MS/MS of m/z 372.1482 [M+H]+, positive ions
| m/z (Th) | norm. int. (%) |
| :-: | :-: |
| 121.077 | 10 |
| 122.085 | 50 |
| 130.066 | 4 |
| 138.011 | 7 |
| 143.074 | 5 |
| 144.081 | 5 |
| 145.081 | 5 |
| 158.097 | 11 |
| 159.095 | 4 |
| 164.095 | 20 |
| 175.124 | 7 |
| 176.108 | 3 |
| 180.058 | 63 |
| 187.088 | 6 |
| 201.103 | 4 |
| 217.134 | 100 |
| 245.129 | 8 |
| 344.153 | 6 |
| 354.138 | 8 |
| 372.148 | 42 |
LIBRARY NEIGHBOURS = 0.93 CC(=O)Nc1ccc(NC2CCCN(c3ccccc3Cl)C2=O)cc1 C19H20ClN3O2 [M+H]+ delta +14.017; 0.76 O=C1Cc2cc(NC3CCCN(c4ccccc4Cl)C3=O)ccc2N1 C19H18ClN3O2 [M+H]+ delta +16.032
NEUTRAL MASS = 371.1401
CANDIDATE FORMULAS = C20H22ClN3O2 (+2.3 ppm), C10H19F6N5O3 (+4.6 ppm), C14H27Cl2N3O4 (+8.2 ppm), C10H26ClN9S2 (-8.6 ppm); 77 CHNOPSFCl formulas within 10 ppm
FORMULA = C20H22ClN3O2
PRECURSOR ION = C20H23ClN3O2+
FRAGMENTS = 354.138 C20H21ClN3O+; 245.129 C14H17N2O2+; 217.134 C13H17N2O+; 180.058 C10H11ClN+; 158.097 C11H12N+; 138.011 C7H5ClN+; 122.085 C7H10N2+; 121.077 C7H9N2+
GROUPS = amide, lactam, aniline nitrogen, benzene ring, aryl chloride
SMILES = CC(=O)Nc1ccc(NC2CCCN(c3ccccc3Cl)C2=O)cc1C
NAME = N-(4-{[1-(2-chlorophenyl)-2-oxopiperidin-3-yl]amino}-2-methylphenyl)acetamide
INSTRUMENT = Bruker timsTOF Pro 2
COLLISION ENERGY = stepped 20/40/60 eV
CCS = 194.6
